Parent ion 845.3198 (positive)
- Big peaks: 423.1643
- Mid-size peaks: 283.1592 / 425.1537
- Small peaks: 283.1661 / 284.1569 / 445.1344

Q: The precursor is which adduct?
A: [2M+H]+
Q: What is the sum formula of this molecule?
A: C18H26N6O2S2
Q: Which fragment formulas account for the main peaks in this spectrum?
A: 283.1592 C13H23N4OS+
Q: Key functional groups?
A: urea; thiazole
Q: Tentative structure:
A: Cc1cnc(NC(=O)NCC2CCCC(CNC(=O)Nc3ncc(C)s3)C2)s1
Q: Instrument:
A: Bruker timsTOF Pro 2
Q: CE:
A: 20 eV
Q: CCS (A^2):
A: 280.2
